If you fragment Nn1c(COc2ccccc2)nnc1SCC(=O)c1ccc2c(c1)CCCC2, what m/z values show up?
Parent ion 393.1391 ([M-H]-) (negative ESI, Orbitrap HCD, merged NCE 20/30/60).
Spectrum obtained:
Peak;Ion m/z;int;Ion
1;57.9749;100;
2;83.9902;8;
3;93.0335;63;C6H5O-
4;95.9902;9;
5;111.9961;7;C3H2N3S-
6;113.0042;4;
7;127.0070;5;C3H3N4S-
8;176.0157;6;
9;204.0216;5;
10;206.0372;12;
11;218.0371;5;
12;220.0404;31;
13;242.0735;6;
14;281.0841;17;
15;375.1262;21;C21H19N4OS-
16;393.1375;8;C21H21N4O2S-
